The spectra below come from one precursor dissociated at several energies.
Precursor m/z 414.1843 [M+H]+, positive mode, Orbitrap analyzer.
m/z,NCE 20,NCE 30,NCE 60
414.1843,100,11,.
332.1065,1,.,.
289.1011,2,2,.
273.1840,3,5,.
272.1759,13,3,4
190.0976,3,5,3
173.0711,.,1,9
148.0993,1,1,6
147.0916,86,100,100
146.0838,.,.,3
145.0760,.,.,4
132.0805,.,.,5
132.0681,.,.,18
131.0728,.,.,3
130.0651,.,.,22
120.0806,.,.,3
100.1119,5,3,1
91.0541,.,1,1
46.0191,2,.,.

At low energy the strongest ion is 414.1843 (C22H28N3O3S+), but at high energy 147.0916 (C9H11N2+) outgrows it.
- Based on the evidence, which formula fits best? C22H27N3O3S
- Which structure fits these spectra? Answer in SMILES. O=C(Nc1ccc2c(c1)CCCN2S(=O)(=O)c1ccccc1)NC1CCCCC1
